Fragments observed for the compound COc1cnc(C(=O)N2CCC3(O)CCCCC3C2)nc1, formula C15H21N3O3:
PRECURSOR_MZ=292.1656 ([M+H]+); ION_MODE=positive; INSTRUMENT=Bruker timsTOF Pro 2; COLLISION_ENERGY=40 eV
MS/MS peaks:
**30-100%** 109.040 [C5H5N2O+],137.035 [C6H5N2O2+]
**5-30%** 93.070 [C7H9+],121.102 [C9H13+],136.112 [C9H14N+],137.120 [C9H15N+],154.062 [C6H8N3O2+],166.062 [C7H8N3O2+]
**0-5%** 79.054 [C6H7+],82.029 [C4H4NO+],91.054 [C7H7+],108.081 [C7H10N+],127.051,274.156 [C15H20N3O2+]
CCS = 165.7
